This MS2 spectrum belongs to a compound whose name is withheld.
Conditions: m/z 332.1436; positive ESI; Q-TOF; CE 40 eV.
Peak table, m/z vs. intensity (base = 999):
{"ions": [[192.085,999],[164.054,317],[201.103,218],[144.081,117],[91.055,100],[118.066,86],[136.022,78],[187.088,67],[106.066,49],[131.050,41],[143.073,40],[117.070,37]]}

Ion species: [M+H]+. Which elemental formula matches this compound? C17H21N3O2S. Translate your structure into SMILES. Cc1cc(CNC(=O)C(c2ccccc2)N2CCSCC2)no1.
